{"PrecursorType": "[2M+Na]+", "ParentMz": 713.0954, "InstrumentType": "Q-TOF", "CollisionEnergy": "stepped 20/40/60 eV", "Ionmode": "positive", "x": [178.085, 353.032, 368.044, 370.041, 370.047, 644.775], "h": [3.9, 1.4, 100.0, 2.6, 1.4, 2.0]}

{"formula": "C15H17Cl2NO4", "smiles": "O1CCC(N(CCC(=O)O)C(=O)c2cc(Cl)cc(Cl)c2)CC1", "name": "3-[1-(3,5-dichlorophenyl)-N-(oxan-4-yl)formamido]propanoic acid"}
